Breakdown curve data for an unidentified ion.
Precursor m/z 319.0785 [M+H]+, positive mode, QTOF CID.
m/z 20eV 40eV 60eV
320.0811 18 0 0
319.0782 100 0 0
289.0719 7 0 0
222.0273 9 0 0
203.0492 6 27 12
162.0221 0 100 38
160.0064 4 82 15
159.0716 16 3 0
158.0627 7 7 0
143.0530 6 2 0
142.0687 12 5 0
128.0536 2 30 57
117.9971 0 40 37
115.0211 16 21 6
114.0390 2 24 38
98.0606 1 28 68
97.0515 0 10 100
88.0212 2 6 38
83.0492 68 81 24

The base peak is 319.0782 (C12H19N2O4S2+) when the collision energy is low and 97.0515 (C5H7NO+) when it is high.
1. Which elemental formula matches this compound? C12H18N2O4S2
2. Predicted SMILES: Cc1noc(C)c1S(=O)(=O)N1CCSC2COCCC21
